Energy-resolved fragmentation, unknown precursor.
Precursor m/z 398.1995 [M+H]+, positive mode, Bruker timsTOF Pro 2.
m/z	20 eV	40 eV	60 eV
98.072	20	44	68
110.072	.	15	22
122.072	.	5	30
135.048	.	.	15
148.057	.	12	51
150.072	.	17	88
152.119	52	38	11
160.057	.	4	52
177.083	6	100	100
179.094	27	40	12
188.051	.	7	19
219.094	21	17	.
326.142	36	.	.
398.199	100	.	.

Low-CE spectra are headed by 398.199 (C21H25FN5O2+); high-CE spectra are headed by 177.083 (C10H10FN2+).
FRAGMENTS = 326.142 C17H17FN5O+, 219.094 C12H12FN2O+, 188.051 C11H7FNO+, 177.083 C10H10FN2+, 160.057 C10H7FN+, 150.072 C9H9FN+, 148.057 C9H7FN+, 135.048 C8H6FN+
FORMULA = C21H24FN5O2
SMILES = c1cc2c(CC(NC(C)=O)C(=O)Nc3c(C)cnn3CC3CC3)c[nH]c2cc1F
